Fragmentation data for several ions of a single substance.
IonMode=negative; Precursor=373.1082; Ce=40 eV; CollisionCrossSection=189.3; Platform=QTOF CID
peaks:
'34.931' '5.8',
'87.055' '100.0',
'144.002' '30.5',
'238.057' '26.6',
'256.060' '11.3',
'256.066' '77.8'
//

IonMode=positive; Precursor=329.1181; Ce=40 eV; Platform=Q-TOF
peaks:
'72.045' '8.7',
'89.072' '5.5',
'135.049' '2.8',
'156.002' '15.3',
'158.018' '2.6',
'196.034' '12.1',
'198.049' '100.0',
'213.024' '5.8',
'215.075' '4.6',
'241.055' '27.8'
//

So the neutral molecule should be 328.1100 from 373.1082 as [M+HCOO]-; 328.1108 from 329.1181 as [M+H]+.
MolecularFormula:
C14H18ClFN4O2
Major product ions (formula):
from the [M+HCOO]- precursor, 256.066 C11H12ClFN3O-; 238.057 C11H10ClFN3-; 144.002 C6H4ClFN-; 87.055 C3H7N2O-
Proposed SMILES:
NC(=O)CCNC(=O)NC1CCN(c2ccc(F)c(Cl)c2)C1
